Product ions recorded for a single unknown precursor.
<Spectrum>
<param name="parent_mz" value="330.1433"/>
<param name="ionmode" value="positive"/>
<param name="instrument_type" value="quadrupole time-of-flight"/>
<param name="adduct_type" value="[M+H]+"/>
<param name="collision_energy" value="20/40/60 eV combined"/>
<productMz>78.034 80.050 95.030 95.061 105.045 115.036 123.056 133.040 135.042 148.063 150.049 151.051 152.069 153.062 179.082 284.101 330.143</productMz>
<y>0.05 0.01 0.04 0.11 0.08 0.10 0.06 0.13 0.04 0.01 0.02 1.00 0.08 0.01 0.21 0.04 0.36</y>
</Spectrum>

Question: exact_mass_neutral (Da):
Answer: 329.1351
Question: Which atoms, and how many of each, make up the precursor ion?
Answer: C15H19F3N3O2+
Question: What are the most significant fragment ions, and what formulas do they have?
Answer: 179.082 C9H11N2O2+; 151.051 C7H7N2O2+; 95.061 C5H7N2+
Question: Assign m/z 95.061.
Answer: C5H7N2+
Question: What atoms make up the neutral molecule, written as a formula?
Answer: C15H18F3N3O2
Question: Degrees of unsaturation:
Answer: 7
Question: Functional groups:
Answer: urea; pyridine; piperidine; pyrrolidine; trifluoromethyl
Question: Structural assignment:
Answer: c1(OCC)ncc(C)cc1NC(=O)N1CC2C(C1)C2C(F)(F)F
